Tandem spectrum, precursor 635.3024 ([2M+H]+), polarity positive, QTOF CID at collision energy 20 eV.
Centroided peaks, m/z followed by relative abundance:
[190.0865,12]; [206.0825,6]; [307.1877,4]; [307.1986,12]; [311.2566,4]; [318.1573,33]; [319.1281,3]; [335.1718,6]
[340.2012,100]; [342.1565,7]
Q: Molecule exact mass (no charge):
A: 317.1488
Q: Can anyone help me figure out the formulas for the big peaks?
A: 318.1573 C15H20N5O3+; 190.0865 C11H12NO2+
Q: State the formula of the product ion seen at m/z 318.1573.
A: C15H20N5O3+
Q: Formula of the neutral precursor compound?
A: C15H19N5O3
Q: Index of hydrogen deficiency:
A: 9
Q: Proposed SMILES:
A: CN(Cc1n[nH]c(=O)[nH]1)C(=O)c1ccc(N2CCOCC2)cc1
